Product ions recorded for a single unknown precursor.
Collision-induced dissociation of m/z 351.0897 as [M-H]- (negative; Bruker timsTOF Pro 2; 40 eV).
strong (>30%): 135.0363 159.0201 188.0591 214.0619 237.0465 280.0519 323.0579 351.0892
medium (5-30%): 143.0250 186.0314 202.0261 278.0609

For [M-H]- the neutral molecule weighs 351.0897 + 1.0073 = 352.0970.
There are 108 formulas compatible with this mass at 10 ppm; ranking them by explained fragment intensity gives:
C18H13FN4O3 -0.5 ppm, 100%
C9H15F2N8O3P -0.9 ppm, 100%
C13H14ClFN8O +1.9 ppm, 100%
C12H14FN8O2P +2.4 ppm, 100%
Tie-break: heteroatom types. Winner C18H13FN4O3 (-0.5 ppm, RDBE 14); runner-up C9H15F2N8O3P needs more element kinds.
Identify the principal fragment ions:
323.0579 C16H8FN4O3-, loss of ethylene (C2H4)
188.0591 C10H8N2O2-, loss of C8H4FN2O
159.0201 C8H3N2O2-, loss of C10H9FN2O
143.0250 C8H3N2O-, loss of C10H9FN2O2
135.0363 C7H4FN2-, loss of C11H8N2O3
We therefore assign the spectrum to CCn1c(=O)[nH]c2cc(-c3nc(-c4ccc(F)cc4)no3)ccc2c1=O, a compound of formula C18H13FN4O3.
